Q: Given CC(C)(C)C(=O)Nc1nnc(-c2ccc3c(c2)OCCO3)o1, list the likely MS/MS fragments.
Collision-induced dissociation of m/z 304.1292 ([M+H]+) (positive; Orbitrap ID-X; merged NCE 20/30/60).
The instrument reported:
41.039 2 C3H5+
57.070 100 C4H9+
161.047 5
163.050 3 C8H7N2O2+
177.066 7 C9H9N2O2+
220.072 13 C10H10N3O3+
304.129 73 C15H18N3O4+
